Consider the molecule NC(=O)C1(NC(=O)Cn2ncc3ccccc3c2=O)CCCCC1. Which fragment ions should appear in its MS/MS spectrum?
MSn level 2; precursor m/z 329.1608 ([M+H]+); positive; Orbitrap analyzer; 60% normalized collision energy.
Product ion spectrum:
159.0551 (999), 132.0442 (104), 98.0962 (99)
